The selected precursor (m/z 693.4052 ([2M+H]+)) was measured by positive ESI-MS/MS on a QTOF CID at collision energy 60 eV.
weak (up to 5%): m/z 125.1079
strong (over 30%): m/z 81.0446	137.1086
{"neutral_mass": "346.1980", "formula": "C16H25F3N4O", "fragments": "125.1079 C7H13N2+; 81.0446 C4H5N2+", "smiles": "CC(=O)N1CC(NCc2cnn(C(C)(C)C)c2)CCC1C(F)(F)F", "name": "1-(5-{[(1-tert-butyl-1H-pyrazol-4-yl)methyl]amino}-2-(trifluoromethyl)piperidin-1-yl)ethan-1-one"}
